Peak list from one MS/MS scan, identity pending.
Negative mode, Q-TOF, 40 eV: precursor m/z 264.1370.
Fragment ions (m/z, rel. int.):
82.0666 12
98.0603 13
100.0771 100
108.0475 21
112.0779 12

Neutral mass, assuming [M-H]-: 264.1370 + 1.0073 = 265.1443 Da.
formula_candidates=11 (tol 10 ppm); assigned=C13H19N3O3; error=+6.2 ppm; rdbe=6
Interpreting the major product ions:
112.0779 C6H10NO-, loss of C7H8N2O2
108.0475 C6H6NO-, loss of C7H12N2O2
100.0771 C5H10NO-, loss of C8H8N2O2
98.0603 C5H8NO-, loss of C8H10N2O2
82.0666 C5H8N-, loss of C8H10N2O3
Fragmentation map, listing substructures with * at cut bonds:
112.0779 *CCC(=O)NCCC
108.0475 *c1ccc(OC)nc1
100.0771 *CC(=O)NCCC
98.0603 *CC(=O)NCCC
Best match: CCCNC(=O)CCNC(=O)c1ccc(OC)nc1 [C13H19N3O3]
